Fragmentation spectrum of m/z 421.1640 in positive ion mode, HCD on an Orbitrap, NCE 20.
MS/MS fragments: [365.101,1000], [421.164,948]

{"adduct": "[M+H]+", "formula": "C25H24O6", "class": "Phenylpropanoids and polyketides / Flavonoids", "smiles": "CC(C)=CCc1c(-c2ccc(O)c3c2OC(C)(C)C=C3)oc2cc(O)cc(O)c2c1=O", "name": "Kuwanon A", "main_genus": "Morus"}
